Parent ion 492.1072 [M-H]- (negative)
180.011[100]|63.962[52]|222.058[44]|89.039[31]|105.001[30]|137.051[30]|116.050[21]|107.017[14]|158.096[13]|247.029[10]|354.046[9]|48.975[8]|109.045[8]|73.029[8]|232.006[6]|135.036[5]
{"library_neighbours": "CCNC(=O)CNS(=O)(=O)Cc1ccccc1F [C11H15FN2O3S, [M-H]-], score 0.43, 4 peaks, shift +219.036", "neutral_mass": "493.1141", "formula": "C22H24FN3O5S2", "smiles": "CCCS(=O)(=O)c1c(S(=O)(=O)CCC)c2ccccn2c1C(=O)NN=Cc1cccc(F)c1", "name": "N'-(3-fluorobenzylidene)-1,2-bis(propylsulfonyl)-3-indolizinecarbohydrazide", "instrument": "Orbitrap ID-X", "collision_energy": "NCE 60"}
